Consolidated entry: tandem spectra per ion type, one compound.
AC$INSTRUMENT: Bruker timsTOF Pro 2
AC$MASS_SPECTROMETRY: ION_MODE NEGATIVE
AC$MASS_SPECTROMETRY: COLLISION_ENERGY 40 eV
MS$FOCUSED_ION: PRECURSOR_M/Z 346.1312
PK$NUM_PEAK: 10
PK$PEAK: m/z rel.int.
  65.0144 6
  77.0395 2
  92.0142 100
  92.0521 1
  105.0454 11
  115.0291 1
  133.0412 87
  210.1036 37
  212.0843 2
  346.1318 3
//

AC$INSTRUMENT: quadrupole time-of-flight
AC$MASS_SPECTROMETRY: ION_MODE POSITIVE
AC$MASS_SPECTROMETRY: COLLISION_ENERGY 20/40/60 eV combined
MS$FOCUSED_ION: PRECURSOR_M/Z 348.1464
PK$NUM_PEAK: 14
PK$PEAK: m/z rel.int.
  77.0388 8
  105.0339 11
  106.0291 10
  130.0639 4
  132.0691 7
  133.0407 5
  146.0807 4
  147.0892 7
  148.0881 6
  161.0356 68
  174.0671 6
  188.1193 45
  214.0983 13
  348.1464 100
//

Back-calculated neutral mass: 347.1385 from 346.1312 as [M-H]-, 347.1391 from 348.1464 as [M+H]+.
formula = C19H17N5O2
fragments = from the [M-H]- precursor, 210.1036 C13H12N3-; 133.0412 C7H5N2O-; 105.0454 C6H5N2-; 65.0144 C3HN2-
smiles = Cc1cc(C)n(-c2ccc(NC(=O)c3cc(-c4ccco4)[nH]n3)cc2)n1
